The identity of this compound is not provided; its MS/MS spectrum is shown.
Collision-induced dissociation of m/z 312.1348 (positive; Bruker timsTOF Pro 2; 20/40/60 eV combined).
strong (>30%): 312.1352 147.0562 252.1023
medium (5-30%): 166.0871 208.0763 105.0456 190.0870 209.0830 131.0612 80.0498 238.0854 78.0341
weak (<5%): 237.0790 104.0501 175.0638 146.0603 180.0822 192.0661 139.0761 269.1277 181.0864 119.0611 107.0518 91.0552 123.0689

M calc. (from [M+H]+): 312.1348 - 1.0073 = 311.1275 Da
10 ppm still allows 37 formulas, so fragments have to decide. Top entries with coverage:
C17H17N3O3 +1.7 ppm, 99%
C11H18N7O2P +5.0 ppm, 97%
C10H14FN9O2 +6.7 ppm, 100%
Candidate C17H17N3O3 preferred (+1.7 ppm, RDBE 11); candidates such as C10H14FN9O2 achieve the same coverage only with more heteroatom kinds.
With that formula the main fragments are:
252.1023 C16H14NO2+, loss of CH4N2O
209.0830 C14H11NO+, loss of C3H7N2O2
208.0763 C14H10NO+, loss of C3H8N2O2
190.0870 C11H12NO2+, loss of C6H6N2O
166.0871 C9H12NO2+, loss of C8H6N2O
147.0562 C8H7N2O+, loss of C9H11NO2
131.0612 C8H7N2+, loss of C9H11NO3
105.0456 C6H5N2+, loss of C11H13NO3
80.0498 C5H6N+, loss of C12H12N2O3
Interpreted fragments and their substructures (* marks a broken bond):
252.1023 *C1CC(*)(c2cccnc2)Oc2cc(OC)cc(C)c21
80.0498 *c1cccnc1
Conclusion: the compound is COc1cc(C)c2c(c1)OC1(c3cccnc3)CC2NC(=O)N1, formula C17H17N3O3.
